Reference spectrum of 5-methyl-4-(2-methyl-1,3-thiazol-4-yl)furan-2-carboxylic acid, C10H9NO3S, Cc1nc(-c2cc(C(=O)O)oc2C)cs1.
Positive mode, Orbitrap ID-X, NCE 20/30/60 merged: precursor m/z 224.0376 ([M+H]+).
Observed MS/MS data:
s (above 30% of base peak)	180.048 [C9H10NOS+]; 224.038 [C10H10NO3S+]
m (5-30%)	67.054 [C5H7+]; 95.049; 109.010; 111.026; 137.029 [C7H7NS+]; 150.037 [C8H8NS+]; 151.045 [C8H9NS+]; 152.053 [C8H10NS+]; 178.032 [C9H8NOS+]; 182.027 [C8H8NO2S+]
